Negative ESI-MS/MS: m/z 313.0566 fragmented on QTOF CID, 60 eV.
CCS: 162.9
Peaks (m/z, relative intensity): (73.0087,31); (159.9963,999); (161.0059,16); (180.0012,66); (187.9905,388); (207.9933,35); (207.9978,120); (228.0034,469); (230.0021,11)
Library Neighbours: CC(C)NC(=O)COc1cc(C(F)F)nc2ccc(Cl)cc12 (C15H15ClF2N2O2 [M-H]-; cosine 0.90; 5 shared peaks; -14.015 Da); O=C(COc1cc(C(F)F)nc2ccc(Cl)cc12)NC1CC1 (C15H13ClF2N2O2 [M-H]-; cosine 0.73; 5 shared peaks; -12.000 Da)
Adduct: [M-H]-
Formula: C14H13ClF2N2O2
Fragments: 228.0034 C10H5ClF2NO-, 187.9905 C10H3ClNO-, 180.0012 C9H4ClFN-, 159.9963 C9H3ClN-
Groups: amide; benzene ring; pyridine; aryl chloride
Smiles: CCNC(=O)COc1cc(C(F)F)nc2ccc(Cl)cc12
